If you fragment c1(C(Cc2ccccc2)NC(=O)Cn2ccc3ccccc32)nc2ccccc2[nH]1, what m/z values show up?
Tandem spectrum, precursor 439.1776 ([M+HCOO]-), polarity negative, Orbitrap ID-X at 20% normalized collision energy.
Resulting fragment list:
219.0911;0.06
236.1174;0.21
393.1697;1.00
